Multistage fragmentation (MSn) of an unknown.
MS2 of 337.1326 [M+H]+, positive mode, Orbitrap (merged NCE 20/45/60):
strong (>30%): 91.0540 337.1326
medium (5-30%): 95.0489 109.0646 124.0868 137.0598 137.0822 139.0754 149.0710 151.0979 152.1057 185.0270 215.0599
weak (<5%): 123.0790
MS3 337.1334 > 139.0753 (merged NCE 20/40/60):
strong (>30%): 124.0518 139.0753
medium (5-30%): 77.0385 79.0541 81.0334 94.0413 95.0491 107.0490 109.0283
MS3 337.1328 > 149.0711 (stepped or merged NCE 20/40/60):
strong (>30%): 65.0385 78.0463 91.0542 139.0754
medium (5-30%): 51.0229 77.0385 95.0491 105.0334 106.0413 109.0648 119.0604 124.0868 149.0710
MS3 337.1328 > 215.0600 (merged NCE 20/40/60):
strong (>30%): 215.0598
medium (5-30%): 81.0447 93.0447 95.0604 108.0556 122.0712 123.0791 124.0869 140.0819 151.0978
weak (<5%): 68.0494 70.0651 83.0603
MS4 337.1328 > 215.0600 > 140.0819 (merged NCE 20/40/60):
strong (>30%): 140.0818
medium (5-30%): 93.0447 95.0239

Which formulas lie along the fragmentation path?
C15H21N4O3S+ -(C8H10O)-> C7H11N4O2S+
Question: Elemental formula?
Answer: C15H20N4O3S
Question: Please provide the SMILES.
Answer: COc1ccc(S(=O)(=O)NCc2nccc(N(C)C)n2)cc1C
